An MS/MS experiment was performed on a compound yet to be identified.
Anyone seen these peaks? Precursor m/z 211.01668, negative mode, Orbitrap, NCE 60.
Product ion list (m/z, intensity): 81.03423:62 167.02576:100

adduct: [M-H]-
formula: C10H9ClO3
groups: carboxylic acid, benzene ring, aryl chloride
smiles: O=C(O)C1CCOc2ccc(Cl)cc21
